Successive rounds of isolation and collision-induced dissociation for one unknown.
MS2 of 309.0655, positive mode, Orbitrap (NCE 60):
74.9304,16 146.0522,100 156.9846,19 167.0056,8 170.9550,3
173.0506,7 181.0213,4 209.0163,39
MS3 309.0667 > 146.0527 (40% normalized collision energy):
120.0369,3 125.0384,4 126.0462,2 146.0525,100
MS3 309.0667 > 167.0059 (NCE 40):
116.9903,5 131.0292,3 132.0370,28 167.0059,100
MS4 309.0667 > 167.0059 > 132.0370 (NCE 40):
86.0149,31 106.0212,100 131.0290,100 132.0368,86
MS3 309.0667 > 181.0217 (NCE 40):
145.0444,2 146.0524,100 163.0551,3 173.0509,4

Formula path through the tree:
C12H11ClFN6O+ -(C2H4ClN6O)-> C10H7F+
C12H11ClFN6O+ -(C3H6N6O)-> C9H5ClF+ -(Cl)-> C9H5F+
C12H11ClFN6O+ -(C2H4N6O)-> C10H7ClF+
- Precursor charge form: [M+H]+
- From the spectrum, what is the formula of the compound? C12H10ClFN6O
- Molecular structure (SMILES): Nc1nnnn1NCc1ccc(-c2ccc(F)c(Cl)c2)o1
